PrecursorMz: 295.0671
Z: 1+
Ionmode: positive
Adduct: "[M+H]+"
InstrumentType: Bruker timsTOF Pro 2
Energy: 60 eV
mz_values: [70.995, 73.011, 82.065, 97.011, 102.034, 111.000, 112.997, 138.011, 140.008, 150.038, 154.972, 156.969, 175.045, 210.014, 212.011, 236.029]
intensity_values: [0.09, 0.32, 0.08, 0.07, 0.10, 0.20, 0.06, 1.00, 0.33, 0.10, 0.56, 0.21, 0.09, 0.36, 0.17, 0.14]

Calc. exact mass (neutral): 294.0594
Precursor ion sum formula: C14H16ClN2OS+
Note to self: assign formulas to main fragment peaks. 236.029 C12H11ClNS+; 210.014 C10H9ClNS+; 175.045 C10H9NS+; 111.000 C6H4Cl+
Which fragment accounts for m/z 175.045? C10H9NS+
Seeing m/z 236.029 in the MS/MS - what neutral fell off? C2H5NO
Predicted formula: C14H15ClN2OS
How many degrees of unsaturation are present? 8
Key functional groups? amide; benzene ring; thiazole; aryl chloride
Proposed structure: CC(=O)NC(C)c1sc(-c2ccc(Cl)cc2)nc1C
